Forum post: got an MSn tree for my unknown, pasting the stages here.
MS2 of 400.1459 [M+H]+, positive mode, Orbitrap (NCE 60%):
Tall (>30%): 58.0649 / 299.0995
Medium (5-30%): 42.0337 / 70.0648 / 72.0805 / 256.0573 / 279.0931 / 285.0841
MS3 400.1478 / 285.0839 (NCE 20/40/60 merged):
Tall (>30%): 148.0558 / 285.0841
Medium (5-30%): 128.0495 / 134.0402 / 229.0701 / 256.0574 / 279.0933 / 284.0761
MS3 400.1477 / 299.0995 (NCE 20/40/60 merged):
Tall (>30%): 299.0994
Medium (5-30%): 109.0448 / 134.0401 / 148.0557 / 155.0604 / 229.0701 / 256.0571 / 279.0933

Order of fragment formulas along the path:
C21H20F2N3O3+, minus C5H9NO2 gives C16H11F2N2O+
C21H20F2N3O3+, minus C4H7NO2 gives C17H13F2N2O+
formula	C21H19F2N3O3
smiles	CN1CCN(c2cc3c(cc2F)c(=O)c(C(=O)O)cn3-c2ccc(F)cc2)CC1
name	Difloxacin
